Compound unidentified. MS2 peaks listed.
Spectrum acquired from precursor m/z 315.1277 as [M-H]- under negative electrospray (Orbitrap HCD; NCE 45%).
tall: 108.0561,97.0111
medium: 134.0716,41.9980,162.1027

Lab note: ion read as [M-H]-, so M = 315.1277 + 1.0073 = 316.1350 Da.
Candidates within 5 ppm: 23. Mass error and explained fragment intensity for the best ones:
C13H18F2N4O3 +0.9 ppm, 82%
C9H17FN10S +2.3 ppm, 89%
C16H20N4OS -2.5 ppm, 100%
C16H17FN4O2 +4.5 ppm, 82%
Flag: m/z 41.9980 has no C9H17FN10S-derived formula; C16H20N4OS gives CNO-.
Going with C16H20N4OS here - most fragments fit it, -2.5 ppm off, RDBE 9.
Sub-formulas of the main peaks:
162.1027 C9H12N3-, loss of C7H7NOS
134.0716 C7H8N3-, loss of C9H11NOS
108.0561 C5H6N3-, loss of C11H13NOS
97.0111 C5H5S-, loss of C11H14N4O
41.9980 CNO-, loss of C15H19N3S; cyanate
Explained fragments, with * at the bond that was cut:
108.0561 *Nc1cc(C)ncn1
97.0111 *c1cc(C)cs1
Answer: C16H20N4OS, Cc1csc(C(=O)N2CCC(Nc3cc(C)ncn3)CC2)c1
